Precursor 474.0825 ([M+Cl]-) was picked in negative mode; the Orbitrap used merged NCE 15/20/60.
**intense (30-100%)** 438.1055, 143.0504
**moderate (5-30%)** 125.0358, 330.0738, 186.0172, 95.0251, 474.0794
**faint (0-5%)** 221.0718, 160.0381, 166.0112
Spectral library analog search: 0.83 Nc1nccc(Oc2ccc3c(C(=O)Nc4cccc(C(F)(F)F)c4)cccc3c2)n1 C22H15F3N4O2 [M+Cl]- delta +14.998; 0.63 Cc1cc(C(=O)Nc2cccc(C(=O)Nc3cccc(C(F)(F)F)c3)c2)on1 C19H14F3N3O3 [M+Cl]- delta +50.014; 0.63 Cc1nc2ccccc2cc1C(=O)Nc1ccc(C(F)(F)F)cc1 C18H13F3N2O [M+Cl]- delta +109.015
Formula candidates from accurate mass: C18H19F2N5O4S (+1.2 ppm), C21H16ClF2N7 (+1.6 ppm), C23H16F3N3O3 (-2.9 ppm), C18H22N3O8P (-3.1 ppm); 122 CHNOPSFCl formulas within 5 ppm
Elemental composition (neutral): C23H16F3N3O3
What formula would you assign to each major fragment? 438.1055 C23H15F3N3O3-; 221.0718 C14H9N2O-; 186.0172 C8H3F3NO-; 143.0504 C10H7O-; 125.0358 C5H5N2O2-; 95.0251 C4H3N2O-
rdbe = 16
Please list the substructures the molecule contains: amide; alcohol; benzene ring; pyrimidine; trifluoromethyl
What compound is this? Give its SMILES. O=C(Nc1cccc(C(F)(F)F)c1)c1cccc2cc(Oc3cc(CO)ncn3)ccc12
